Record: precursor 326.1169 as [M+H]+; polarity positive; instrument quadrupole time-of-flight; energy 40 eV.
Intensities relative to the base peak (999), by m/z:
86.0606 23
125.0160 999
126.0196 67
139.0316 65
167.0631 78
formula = C16H20ClNO4
smiles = CC(C)(Cc1cccc(Cl)c1)C(=O)N1CCOC(C(=O)O)C1
